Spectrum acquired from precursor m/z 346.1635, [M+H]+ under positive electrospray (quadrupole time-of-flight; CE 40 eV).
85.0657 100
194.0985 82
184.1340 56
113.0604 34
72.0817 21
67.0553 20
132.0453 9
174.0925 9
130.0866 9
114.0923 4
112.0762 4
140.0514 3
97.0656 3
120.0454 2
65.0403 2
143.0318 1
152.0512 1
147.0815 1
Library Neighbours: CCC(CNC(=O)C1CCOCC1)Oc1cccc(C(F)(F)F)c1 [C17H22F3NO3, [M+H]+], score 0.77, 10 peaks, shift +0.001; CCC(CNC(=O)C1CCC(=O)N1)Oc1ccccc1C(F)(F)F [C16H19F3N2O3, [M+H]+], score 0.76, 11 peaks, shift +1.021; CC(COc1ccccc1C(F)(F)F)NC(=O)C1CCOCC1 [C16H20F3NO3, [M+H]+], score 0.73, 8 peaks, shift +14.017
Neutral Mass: 345.1552
Formula: C17H22F3NO3
Precursor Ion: C17H23F3NO3+
Smiles: CCC(CNC(=O)C1CCOCC1)Oc1ccccc1C(F)(F)F
Name: N-{2-[2-(trifluoromethyl)phenoxy]butyl}oxane-4-carboxamide
